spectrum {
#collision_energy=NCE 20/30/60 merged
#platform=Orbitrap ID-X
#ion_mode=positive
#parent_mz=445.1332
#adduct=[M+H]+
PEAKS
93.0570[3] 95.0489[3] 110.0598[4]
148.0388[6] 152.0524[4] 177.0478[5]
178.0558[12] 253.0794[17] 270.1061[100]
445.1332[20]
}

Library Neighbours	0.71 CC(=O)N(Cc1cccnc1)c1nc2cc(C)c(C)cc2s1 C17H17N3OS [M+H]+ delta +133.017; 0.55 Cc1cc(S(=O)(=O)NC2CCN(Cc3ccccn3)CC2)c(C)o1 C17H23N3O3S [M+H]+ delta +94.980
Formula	C24H20N4O3S
Fragments	270.1061 C15H16N3S+; 253.0794 C15H13N2S+; 178.0558 C9H10N2S+; 177.0478 C9H9N2S+; 148.0388 C8H6NO2+
Smiles	c1ccc2c(c1)oc(=O)n2CC(=O)N(Cc1ccccn1)c1nc2c(C)c(C)ccc2s1
